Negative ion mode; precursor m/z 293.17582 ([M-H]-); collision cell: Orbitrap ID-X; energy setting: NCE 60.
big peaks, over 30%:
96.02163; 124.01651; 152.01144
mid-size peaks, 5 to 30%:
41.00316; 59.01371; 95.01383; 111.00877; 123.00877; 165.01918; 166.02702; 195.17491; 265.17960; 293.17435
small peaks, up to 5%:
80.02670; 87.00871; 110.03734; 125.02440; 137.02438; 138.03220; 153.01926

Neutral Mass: 294.1831
Candidate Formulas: C17H26O4 (0.0 ppm), C10H26N6O2S (-2.4 ppm), C14H27FO5 (-3.9 ppm); 9 CHNOPSFCl formulas within 5 ppm
Formula: C17H26O4
Np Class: Polyketides; Aromatic polyketides; Benzoquinones
Groups: ketone, long alkyl chain
Smiles: CCCCCCCCCCCC1=C(O)C(=O)C=C(O)C1=O
Name: Embelin
Reported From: Embelia ribes, Ardisia paniculata and others
